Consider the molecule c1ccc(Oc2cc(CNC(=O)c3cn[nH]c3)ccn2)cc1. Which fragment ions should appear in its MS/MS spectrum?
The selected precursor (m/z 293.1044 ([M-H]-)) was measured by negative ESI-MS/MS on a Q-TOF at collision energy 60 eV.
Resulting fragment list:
Major [> 30 %] at m/z 67.0306 [C3H3N2-]; 93.0348 [C6H5O-].
Moderate [5–30 %] at m/z 92.0261 [C4H2N3-].
Minor [≤ 5 %] at m/z 92.0496 [C6H6N-].
